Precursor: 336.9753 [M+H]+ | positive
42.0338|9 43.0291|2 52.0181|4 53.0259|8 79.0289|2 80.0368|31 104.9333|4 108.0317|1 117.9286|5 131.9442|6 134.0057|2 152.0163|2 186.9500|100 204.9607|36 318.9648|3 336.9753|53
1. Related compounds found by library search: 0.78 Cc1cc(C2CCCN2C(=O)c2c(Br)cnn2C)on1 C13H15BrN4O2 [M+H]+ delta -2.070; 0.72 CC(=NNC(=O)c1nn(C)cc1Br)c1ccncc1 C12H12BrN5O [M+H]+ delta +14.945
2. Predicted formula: C12H9BrN4OS
3. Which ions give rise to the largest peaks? 318.9648 C12H8BrN4S+; 186.9500 C5H4BrN2O+; 80.0368 C4H4N2+
4. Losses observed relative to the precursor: H2O (water) to 318.9648
5. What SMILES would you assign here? Cn1cc(Br)c(C(=O)Nc2nc3ccccc3s2)n1
6. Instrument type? Orbitrap ID-X, MSn scans merged into one pseudo-MS2
7. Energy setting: stepped or merged NCE 20/30/40/60
